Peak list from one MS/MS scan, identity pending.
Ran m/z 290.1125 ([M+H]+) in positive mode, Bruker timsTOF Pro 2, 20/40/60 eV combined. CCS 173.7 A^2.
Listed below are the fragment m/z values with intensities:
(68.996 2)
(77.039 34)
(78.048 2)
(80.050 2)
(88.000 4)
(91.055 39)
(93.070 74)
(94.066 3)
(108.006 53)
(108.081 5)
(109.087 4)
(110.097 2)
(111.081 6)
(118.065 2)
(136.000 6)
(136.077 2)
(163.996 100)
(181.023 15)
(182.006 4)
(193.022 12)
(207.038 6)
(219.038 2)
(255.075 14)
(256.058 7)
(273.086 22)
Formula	C12H14F3N3O2
Smiles	C(=O)(NC1CC(N)C12CCC2)c1coc(C(F)(F)F)n1
